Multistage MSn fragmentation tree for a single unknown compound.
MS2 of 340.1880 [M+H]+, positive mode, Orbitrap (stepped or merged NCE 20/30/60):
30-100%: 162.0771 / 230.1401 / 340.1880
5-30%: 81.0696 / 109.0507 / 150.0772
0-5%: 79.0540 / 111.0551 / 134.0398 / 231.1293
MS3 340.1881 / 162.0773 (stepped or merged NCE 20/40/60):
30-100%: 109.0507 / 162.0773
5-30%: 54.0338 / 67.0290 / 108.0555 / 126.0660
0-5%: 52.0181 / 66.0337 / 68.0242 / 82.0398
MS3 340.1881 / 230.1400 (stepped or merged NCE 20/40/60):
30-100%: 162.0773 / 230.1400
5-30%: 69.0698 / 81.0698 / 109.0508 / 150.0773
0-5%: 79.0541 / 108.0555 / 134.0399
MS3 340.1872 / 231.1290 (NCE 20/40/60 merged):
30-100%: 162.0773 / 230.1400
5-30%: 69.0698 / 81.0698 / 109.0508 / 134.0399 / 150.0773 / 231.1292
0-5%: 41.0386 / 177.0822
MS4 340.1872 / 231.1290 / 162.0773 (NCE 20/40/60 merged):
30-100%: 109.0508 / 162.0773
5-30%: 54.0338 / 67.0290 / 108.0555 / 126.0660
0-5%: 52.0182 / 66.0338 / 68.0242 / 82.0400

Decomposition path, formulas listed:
C17H22N7O+, minus C10H14N2O gives C7H8N5+
C17H22N7O+, minus C5H6N2O gives C12H16N5+
Suggest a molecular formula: C17H21N7O
Annotation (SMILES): Cc1cc(OCC2CCN(c3cc(C)nc4ncnn34)CC2)ncn1
